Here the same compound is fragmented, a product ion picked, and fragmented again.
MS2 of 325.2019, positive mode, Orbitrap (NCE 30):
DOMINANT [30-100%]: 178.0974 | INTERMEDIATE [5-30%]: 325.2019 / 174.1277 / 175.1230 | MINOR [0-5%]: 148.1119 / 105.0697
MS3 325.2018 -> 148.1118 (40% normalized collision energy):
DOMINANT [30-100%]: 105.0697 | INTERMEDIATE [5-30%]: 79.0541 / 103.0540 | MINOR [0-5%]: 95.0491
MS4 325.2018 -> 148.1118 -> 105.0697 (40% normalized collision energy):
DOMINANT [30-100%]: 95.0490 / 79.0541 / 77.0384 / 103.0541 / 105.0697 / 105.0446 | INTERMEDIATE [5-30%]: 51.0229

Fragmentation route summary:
C19H25N4O+ -(C9H11N3O)-> C10H14N+ -(C2H5N)-> C8H9+
adduct	[M+H]+
formula	C19H24N4O
smiles	N1(CCc2ccccc2)CCN(c2nccn(C3CC3)c2=O)CC1
